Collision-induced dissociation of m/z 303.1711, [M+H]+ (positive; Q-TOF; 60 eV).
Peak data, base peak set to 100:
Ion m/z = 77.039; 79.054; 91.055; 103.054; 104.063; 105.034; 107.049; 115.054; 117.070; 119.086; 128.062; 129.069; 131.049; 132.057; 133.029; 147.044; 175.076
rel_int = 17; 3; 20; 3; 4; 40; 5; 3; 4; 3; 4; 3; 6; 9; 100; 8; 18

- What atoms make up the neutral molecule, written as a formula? C17H22N2O3
- Common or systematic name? 2-[1-(3,3-dimethyl-2,3-dihydro-1-benzofuran-7-carbonyl)pyrrolidin-3-yl]acetamide
- SMILES: c12cccc(C(=O)N3CCC(CC(N)=O)C3)c1OCC2(C)C
